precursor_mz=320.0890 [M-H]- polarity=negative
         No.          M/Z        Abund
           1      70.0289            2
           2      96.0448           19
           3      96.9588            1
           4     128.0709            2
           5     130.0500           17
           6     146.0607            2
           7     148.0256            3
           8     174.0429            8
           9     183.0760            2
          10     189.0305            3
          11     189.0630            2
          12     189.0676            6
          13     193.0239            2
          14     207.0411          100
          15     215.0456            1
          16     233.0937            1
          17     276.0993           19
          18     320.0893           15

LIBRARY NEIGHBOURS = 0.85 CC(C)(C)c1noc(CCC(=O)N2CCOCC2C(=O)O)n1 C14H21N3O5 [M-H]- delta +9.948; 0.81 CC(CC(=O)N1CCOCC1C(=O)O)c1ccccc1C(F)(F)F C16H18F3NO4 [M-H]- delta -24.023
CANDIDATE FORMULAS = C13H21FNO3PS (-0.3 ppm), C14H15N3O6 (+0.6 ppm), C15H11N7O2 (-3.6 ppm); 65 CHNOPSFCl formulas within 10 ppm
FORMULA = C14H15N3O6
SMILES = O=C(O)C1COCCN1C(=O)CCc1nc(-c2ccco2)no1
NAME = 4-{3-[3-(furan-2-yl)-1,2,4-oxadiazol-5-yl]propanoyl}morpholine-3-carboxylic acid
INSTRUMENT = Bruker timsTOF Pro 2
COLLISION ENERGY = 20/40/60 eV combined
CCS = 189.7
